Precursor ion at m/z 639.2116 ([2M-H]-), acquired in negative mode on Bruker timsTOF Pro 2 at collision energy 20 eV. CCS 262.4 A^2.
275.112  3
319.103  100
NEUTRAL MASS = 320.1096
FORMULA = C12H15F3N4O3
